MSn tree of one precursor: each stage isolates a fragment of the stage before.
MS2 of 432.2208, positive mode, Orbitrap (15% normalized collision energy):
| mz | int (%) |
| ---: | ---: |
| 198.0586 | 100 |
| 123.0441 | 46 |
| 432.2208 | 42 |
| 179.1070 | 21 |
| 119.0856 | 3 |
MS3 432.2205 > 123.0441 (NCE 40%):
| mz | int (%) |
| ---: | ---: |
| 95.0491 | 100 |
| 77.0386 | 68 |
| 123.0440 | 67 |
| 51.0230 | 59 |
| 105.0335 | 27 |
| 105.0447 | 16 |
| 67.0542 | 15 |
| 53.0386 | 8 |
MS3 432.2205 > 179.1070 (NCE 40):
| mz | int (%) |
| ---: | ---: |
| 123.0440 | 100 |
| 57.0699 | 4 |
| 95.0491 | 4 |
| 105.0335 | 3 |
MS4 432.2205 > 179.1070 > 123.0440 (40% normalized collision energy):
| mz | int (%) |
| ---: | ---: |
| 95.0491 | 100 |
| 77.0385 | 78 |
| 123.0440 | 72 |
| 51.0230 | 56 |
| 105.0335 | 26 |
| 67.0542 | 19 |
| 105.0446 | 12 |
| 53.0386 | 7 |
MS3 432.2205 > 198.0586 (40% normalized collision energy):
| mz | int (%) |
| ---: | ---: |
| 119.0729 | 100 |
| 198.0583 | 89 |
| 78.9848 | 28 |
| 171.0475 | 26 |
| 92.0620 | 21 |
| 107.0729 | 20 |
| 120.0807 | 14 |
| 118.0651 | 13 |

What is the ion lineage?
C24H34NO4S+ -(C17H27NO2S)-> C7H7O2+
C24H34NO4S+ -(C13H19NO2S)-> C11H15O2+ -(C4H8)-> C7H7O2+
C24H34NO4S+ -(C15H22O2)-> C9H12NO2S+
Question: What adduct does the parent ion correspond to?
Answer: [M+H]+
Question: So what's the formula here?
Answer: C24H33NO4S
Question: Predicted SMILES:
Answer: O=S(C)(=O)c1ccc2c(c1)CN(C(C)(C)CCc1ccc(O)c(OC(C)(C)C)c1)C2
